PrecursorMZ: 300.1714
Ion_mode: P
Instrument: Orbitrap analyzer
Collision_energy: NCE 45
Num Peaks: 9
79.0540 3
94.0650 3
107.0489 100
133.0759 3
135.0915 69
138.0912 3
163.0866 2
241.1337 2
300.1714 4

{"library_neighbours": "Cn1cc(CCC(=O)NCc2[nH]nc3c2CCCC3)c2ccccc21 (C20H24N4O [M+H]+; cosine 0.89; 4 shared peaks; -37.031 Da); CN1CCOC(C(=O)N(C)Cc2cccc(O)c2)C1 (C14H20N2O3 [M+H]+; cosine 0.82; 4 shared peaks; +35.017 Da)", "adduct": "[M+H]+", "neutral_mass": "299.1634", "formula": "C17H21N3O2", "fragments": "135.0915 C8H11N2+, 107.0489 C7H7O+", "smiles": "C1c2c(cnn2C)CCC1C(=O)N(C)Cc1cccc(O)c1"}
